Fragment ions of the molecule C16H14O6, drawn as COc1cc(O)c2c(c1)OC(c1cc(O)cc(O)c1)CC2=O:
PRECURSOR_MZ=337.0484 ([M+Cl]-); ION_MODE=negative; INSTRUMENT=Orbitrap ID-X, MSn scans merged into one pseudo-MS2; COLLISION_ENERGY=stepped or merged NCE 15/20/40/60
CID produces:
**BIG PEAKS (> 30 %)** 135.045 [C8H7O2-],165.019 [C8H5O4-],301.070 [C16H13O6-]
**MID-SIZE PEAKS (5–30 %)** 65.003,97.029 [C5H5O2-],117.034 [C8H5O-],134.037 [C8H6O2-],269.045 [C15H9O5-]
**SMALL PEAKS (≤ 5 %)** 89.003 [C6HO-],89.040 [C7H5-],107.050 [C7H7O-],109.029 [C6H5O2-],121.029 [C7H5O2-],149.996 [C7H2O4-]
